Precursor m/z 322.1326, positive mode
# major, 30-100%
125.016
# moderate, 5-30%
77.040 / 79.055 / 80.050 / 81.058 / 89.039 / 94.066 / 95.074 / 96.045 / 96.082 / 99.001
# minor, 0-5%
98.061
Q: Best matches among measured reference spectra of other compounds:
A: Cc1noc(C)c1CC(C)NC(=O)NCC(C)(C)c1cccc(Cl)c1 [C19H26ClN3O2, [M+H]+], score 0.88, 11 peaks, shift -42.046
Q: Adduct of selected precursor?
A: [M+H]+
Q: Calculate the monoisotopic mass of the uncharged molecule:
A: 321.1244
Q: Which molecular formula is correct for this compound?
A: C16H20ClN3O2
Q: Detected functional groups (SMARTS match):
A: urea; benzene ring; aryl chloride
Q: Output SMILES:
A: CCC(NC(=O)NCc1cccc(Cl)c1)c1c(C)noc1C
Q: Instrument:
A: Bruker timsTOF Pro 2
Q: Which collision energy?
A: 60 eV
Q: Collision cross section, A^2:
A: 169.6
